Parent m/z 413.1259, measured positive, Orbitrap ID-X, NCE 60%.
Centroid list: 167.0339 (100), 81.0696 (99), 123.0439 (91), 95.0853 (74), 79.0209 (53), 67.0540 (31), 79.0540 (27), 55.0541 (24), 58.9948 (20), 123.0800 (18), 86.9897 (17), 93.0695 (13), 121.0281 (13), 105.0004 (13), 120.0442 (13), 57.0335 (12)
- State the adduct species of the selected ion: [M+H]+
- Candidate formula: C19H24O8S
- Annotated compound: Sumalarin C
- Give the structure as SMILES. CC1CCCC(SCC(O)C(=O)O)CC(=O)c2c(O)cc(O)cc2CC(=O)O1
